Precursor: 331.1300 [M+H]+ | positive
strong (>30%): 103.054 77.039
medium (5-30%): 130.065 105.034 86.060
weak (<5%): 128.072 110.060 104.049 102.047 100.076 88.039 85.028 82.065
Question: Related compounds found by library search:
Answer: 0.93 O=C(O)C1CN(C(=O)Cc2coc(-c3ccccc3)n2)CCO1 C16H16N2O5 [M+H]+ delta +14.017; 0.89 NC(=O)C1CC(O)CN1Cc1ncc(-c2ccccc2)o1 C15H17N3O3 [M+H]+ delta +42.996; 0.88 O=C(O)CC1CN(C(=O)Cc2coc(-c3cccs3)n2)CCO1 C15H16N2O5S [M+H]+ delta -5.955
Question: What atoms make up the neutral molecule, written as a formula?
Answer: C17H18N2O5
Question: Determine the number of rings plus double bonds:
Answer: 10
Question: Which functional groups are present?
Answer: carboxylic acid, amide, benzene ring, morpholine
Question: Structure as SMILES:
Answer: O=C(O)CC1CN(C(=O)Cc2coc(-c3ccccc3)n2)CCO1
Question: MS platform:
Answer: Bruker timsTOF Pro 2
Question: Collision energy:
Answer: 60 eV
Question: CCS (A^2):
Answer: 178.5
